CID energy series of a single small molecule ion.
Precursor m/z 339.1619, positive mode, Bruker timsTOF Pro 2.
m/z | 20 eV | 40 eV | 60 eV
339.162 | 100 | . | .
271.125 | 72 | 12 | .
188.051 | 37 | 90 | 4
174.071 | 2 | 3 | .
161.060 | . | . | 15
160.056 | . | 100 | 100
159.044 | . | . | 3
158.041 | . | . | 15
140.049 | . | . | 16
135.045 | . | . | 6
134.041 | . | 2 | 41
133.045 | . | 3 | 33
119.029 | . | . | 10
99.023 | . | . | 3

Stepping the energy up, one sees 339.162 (C19H20FN4O+) lose its lead to 160.056 (C10H7FN+).
- Selected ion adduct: [M+H]+
- Elemental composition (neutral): C19H19FN4O
- Suggested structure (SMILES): Cc1cc(C(=O)N2CCCC(n3ccnc3)C2)c2ccc(F)cc2n1
